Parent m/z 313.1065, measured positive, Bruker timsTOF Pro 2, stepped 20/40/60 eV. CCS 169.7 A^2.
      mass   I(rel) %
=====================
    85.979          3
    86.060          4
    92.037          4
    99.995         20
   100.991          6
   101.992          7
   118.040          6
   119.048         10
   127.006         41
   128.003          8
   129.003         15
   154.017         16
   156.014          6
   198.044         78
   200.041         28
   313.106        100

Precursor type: [M+H]+. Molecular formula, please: C13H17ClN4O3. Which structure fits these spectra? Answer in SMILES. O=C(c1nc(N2CCOCC2)ncc1Cl)N1CCOCC1.
